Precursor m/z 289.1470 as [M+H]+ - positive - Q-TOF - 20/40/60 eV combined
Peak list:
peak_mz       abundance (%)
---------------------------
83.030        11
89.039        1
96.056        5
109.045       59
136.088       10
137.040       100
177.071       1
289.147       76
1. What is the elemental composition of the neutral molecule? C15H17FN4O
2. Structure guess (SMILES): Cc1cc(F)ccc1C(=O)NCc1nnc(C)n1C1CC1
